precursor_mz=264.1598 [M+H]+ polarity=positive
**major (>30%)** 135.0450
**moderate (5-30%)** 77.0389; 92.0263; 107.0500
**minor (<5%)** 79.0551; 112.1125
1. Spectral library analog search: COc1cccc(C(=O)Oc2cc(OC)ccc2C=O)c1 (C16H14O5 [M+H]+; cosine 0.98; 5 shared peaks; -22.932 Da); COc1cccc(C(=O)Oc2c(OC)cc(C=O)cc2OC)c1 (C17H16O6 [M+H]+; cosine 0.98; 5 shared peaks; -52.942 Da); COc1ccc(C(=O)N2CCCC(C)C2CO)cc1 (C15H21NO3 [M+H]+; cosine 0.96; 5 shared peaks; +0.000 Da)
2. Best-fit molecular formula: C15H21NO3
3. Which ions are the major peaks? 135.0450 C8H7O2+, 107.0500 C7H7O+, 92.0263 C6H4O+, 77.0389 C6H5+
4. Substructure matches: amide, alcohol, methoxy, benzene ring, piperidine
5. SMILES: COc1ccc(C(=O)N2CCCCC2C(C)O)cc1
6. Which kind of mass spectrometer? Bruker timsTOF Pro 2
7. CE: 40 eV
8. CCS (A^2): 159.1
